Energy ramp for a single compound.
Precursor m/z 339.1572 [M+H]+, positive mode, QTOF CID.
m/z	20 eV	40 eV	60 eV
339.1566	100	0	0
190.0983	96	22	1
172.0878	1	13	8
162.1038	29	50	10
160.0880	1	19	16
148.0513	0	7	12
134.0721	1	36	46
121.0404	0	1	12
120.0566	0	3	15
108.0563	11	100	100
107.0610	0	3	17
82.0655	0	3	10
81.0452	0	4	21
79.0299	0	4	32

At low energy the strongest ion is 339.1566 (C17H19N6O2+), but at high energy 108.0563 (C5H6N3+) outgrows it.
Identify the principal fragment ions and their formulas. 190.0983 C10H12N3O+, 172.0878 C10H10N3+, 162.1038 C9H12N3+, 160.0880 C9H10N3+, 148.0513 C7H6N3O+, 134.0721 C7H8N3+, 121.0404 C6H5N2O+, 120.0566 C6H6N3+
Top-ranked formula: C17H18N6O2
Structural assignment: C1CC(C(=O)Nc2cnc3onc(C)c3c2)CCN1c1cnccn1
